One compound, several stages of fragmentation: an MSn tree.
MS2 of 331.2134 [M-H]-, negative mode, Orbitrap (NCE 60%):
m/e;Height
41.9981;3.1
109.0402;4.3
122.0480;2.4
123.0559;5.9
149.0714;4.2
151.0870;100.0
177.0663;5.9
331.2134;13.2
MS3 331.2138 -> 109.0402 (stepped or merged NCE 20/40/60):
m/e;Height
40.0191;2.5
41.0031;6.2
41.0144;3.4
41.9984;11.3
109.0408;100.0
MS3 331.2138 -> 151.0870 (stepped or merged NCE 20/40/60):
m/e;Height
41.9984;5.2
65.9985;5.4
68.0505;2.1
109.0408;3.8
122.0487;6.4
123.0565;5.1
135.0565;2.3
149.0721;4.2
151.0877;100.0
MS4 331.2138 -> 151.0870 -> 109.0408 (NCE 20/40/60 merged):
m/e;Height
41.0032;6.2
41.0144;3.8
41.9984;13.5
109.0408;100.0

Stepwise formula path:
C18H27N4O2- -(C13H22N2O)-> C5H5N2O-
C18H27N4O2- -(C10H16N2O)-> C8H11N2O- -(C3H6)-> C5H5N2O-
- What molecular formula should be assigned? C18H28N4O2
- What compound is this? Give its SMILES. Cc1nc(C(C)C)[nH]c(=O)c1C(=O)NC1C2CCCC1CC(N)C2
